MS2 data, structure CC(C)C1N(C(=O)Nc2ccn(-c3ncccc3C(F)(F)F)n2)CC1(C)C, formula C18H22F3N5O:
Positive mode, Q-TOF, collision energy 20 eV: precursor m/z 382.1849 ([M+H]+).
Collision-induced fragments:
Intense: m/z 382.185	284.076	272.076	255.049
Moderate: m/z 235.044	128.144
Faint: m/z 326.123
